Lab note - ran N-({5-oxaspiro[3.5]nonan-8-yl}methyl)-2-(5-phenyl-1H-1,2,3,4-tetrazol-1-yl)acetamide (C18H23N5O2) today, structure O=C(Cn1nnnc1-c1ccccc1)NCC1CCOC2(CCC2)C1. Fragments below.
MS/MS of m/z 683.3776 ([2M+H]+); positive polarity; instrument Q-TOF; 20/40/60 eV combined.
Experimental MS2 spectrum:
93.071 <3>
95.086 <4>
119.062 <7>
131.061 <4>
160.088 <3>
176.083 <83>
314.187 <8>
342.193 <100>
